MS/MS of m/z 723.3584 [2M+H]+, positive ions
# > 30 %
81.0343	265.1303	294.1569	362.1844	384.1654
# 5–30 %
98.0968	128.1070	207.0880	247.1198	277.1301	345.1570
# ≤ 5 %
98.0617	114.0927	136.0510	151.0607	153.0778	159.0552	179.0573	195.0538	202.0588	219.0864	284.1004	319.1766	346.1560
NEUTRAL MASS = 361.1750
FORMULA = C17H23N5O4
PRECURSOR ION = C34H47N10O8+
FRAGMENTS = 294.1569 C13H20N5O3+, 265.1303 C12H17N4O3+, 81.0343 C5H5O+
SMILES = CC1CN(C(=O)Cn2cc(NC(=O)NCc3ccco3)cn2)CC(C)O1
INSTRUMENT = Bruker timsTOF Pro 2
COLLISION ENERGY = 60 eV
CCS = 266.5
